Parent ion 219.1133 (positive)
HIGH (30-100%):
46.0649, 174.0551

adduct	[M+H]+
formula	C12H14N2O2
fragments	174.0551 C10H8NO2+; 46.0649 C2H8N+
rdbe	7
class	Indoles and derivatives
smiles	CN(C)Cc1c[nH]c2ccc(C(=O)O)cc12
instrument	Orbitrap ID-X
collision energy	NCE 20
